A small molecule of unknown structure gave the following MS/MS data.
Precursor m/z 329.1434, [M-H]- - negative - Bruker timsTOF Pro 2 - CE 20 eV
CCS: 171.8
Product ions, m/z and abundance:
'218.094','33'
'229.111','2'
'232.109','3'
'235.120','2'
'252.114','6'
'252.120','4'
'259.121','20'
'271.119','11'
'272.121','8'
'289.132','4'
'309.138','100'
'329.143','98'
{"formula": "C14H20F2N4O3", "smiles": "CN1C(=O)CCC(C(=O)NCC(F)(F)CO)C1c1nccn1C"}
